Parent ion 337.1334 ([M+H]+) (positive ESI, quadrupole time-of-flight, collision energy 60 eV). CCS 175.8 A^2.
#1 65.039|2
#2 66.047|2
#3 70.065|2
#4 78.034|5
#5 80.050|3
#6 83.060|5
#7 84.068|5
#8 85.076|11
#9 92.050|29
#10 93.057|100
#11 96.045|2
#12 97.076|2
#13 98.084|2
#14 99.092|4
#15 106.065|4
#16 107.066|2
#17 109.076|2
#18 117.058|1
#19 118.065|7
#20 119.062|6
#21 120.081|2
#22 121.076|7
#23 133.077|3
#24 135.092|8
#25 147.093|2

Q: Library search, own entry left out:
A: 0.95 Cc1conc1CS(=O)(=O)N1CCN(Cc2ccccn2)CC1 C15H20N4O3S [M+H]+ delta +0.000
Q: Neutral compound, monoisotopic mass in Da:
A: 336.1256
Q: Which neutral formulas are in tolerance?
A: C15H17F5N2O (+0.1 ppm), C15H20N4O3S (+1.5 ppm), C12H18F2N4O5 (+4.8 ppm), C10H24ClF2N4O2P (-9.6 ppm); 66 CHNOPSFCl formulas within 10 ppm
Q: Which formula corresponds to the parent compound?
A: C15H20N4O3S
Q: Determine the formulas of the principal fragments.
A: 93.057 C6H7N+, 92.050 C6H6N+, 85.076 C4H9N2+
Q: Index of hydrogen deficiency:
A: 8
Q: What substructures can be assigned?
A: tertiary amine; sulfonamide; pyridine; piperazine
Q: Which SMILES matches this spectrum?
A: Cc1cc(CS(=O)(=O)N2CCN(Cc3ccccn3)CC2)no1
Q: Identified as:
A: 1-[(5-methyl-1,2-oxazol-3-yl)methanesulfonyl]-4-[(pyridin-2-yl)methyl]piperazine
